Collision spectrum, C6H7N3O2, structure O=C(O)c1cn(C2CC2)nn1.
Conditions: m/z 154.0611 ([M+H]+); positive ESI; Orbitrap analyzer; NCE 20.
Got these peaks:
ms2 <- data.frame(mz = c(154.0610, 68.0492, 53.0020, 56.0492, 53.0383, 41.0384, 55.0176, 80.0491, 54.0336, 136.0505),
  intensity = c(100, 14, 12, 10, 9, 7, 4, 3, 3, 2),
  label = c("C6H8N3O2+", NA, NA, NA, NA, "C3H5+", NA, NA, NA, "C6H6N3O+"))
